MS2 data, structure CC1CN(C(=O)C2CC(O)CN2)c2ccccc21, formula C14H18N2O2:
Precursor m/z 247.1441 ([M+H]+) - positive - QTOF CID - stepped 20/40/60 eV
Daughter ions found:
**above 30% of base peak** 86.0607 [C4H8NO+]
**5-30%** 68.0507 [C4H6N+]; 134.0973 [C9H12N+]; 247.1448 [C14H19N2O2+]
**below 5%** 106.0656 [C7H8N+]
